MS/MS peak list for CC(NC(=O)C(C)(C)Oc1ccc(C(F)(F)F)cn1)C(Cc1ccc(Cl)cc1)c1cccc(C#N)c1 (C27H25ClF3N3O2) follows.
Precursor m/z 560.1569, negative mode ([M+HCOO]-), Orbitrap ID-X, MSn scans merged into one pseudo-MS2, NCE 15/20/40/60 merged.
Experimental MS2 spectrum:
short (0-5%): 428.1143	122.0046	238.0421 | medium (5-30%): 142.0109	115.0000	514.1501	66.9988	74.0035	94.9937	102.0347	240.0579 | tall (30-100%): 162.0170
